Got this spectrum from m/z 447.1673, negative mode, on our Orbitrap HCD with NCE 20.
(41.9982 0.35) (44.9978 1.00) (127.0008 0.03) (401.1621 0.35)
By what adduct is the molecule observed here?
[M+HCOO]-
What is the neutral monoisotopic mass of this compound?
402.1692
Deduce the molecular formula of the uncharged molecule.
C23H22N4O3
Telltale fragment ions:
41.9982 = cyanate
Rings/DBs:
15
Annotation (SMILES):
c1(-n2nc(C(=O)N3CCOC4(CCc5ccccc54)C3)cc2C(N)=O)ccccc1
